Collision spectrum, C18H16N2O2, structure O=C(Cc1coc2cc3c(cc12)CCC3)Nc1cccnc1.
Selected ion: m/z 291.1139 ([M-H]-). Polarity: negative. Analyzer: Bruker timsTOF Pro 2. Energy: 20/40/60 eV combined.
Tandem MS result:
**ABUNDANT (above 30% of base peak)** 93.0465 [C5H5N2-], 197.0610 [C13H9O2-], 291.1137 [C18H15N2O2-]
**LESS ABUNDANT (5-30%)** 141.0709 [C11H9-], 169.0663 [C12H9O-]
**LOW ABUNDANCE (below 5%)** 263.1188 [C17H15N2O-]
Ion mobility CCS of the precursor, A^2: 176.4
